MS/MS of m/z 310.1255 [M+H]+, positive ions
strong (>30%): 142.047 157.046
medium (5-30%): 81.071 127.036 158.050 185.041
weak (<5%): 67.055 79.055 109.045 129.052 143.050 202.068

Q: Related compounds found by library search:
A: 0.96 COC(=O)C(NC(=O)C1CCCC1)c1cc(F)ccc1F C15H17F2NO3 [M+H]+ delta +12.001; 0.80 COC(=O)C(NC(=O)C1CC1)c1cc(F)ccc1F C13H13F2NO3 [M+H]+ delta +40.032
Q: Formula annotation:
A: C16H17F2NO3
Q: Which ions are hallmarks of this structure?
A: 109.045 = fluorobenzyl
Q: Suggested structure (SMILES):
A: COC(=O)C(NC(=O)CC1C=CCC1)c1cc(F)ccc1F
Q: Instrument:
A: Bruker timsTOF Pro 2
Q: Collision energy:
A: 40 eV
Q: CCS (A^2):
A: 167.4
